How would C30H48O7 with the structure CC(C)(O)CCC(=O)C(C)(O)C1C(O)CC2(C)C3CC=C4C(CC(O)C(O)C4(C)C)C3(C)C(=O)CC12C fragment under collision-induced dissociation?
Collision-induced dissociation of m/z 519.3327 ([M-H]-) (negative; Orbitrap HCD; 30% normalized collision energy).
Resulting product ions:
• 501.3259 → 356,
• 387.2556 → 999,
• 59.0136 → 605
